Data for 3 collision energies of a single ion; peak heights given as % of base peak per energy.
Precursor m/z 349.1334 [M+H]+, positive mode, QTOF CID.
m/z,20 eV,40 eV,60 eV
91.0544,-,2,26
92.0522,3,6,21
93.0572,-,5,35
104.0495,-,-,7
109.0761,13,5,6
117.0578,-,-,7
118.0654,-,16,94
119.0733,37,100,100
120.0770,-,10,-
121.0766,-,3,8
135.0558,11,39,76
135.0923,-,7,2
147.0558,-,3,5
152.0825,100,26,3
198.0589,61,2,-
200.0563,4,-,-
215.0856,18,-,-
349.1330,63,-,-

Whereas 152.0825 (C7H10N3O+) is the most intense fragment under gentle conditions, 119.0733 (C8H9N+) prevails under harsh ones.
- Which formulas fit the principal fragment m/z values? 215.0856 C9H15N2O2S+, 198.0589 C9H12NO2S+, 152.0825 C7H10N3O+, 135.0558 C7H7N2O+, 119.0733 C8H9N+, 118.0654 C8H8N+, 109.0761 C6H9N2+, 93.0572 C6H7N+
- Molecular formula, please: C16H20N4O3S
- Write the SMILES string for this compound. CC(NC(=O)NCc1cccnc1)c1ccccc1NS(C)(=O)=O
